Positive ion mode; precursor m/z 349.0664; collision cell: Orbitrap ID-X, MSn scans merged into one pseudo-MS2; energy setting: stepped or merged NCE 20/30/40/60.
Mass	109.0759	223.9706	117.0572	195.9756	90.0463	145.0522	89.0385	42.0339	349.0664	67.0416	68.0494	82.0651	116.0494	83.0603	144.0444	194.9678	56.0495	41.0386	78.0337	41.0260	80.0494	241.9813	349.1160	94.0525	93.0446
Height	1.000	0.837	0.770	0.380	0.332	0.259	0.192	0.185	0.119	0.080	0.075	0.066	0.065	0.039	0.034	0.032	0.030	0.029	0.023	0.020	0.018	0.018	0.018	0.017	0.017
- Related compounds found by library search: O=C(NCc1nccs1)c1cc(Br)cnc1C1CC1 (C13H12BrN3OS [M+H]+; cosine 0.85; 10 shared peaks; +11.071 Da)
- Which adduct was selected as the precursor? [M+H]+
- Exact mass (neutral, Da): 348.0586
- Molecular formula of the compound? C15H17BrN4O
- Peak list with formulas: 223.9706 C9H7BrNO+; 195.9756 C8H7BrN+; 145.0522 C9H7NO+; 117.0572 C8H7N+; 109.0759 C6H9N2+
- Loss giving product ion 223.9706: C6H11N3
- Anyone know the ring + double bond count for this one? 9
- Write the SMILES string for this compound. Cn1cc(CCNC(=O)c2cc(Br)cnc2C2CC2)cn1
